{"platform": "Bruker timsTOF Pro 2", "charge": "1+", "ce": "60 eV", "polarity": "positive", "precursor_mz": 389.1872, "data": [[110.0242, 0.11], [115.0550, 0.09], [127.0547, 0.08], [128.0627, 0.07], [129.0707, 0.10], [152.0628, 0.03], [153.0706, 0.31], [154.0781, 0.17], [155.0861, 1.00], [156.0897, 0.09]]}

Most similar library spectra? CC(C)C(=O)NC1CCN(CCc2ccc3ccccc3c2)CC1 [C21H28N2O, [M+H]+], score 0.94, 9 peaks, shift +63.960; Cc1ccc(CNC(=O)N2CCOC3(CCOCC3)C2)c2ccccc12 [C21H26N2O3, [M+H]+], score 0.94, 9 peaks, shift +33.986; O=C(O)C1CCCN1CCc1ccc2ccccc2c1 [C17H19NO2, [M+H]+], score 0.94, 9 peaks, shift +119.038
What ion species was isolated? [M+H]+
Which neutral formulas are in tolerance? C24H24N2O3 (+3.2 ppm), C22H21FN6 (-3.2 ppm), C9H22F6N8O2 (+7.6 ppm), C18H35Cl2FOS (+7.6 ppm), C14H25ClF4N6 (+8.7 ppm); 96 CHNOPSFCl formulas within 10 ppm
Give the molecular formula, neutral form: C24H24N2O3
Ion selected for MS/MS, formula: C24H25N2O3+
Exercise: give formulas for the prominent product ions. 155.0861 C12H11+, 154.0781 C12H10+, 153.0706 C12H9+, 129.0707 C10H9+, 110.0242 C5H4NO2+
Fragment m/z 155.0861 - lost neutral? C12H14N2O3
Substructures: amide, imide, benzene ring
Identify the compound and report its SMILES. CN(CCc1cccc2ccccc12)C(=O)CN1C(=O)C2C3C=CC(C3)C2C1=O
